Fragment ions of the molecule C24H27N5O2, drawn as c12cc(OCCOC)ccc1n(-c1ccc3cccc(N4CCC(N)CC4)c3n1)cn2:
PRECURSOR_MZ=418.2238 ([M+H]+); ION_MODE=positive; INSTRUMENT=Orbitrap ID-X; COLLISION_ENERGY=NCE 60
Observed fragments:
59.049 79, 155.060 35, 261.090 32, 287.094 26, 289.110 100
301.110 29, 315.125 32, 347.152 41
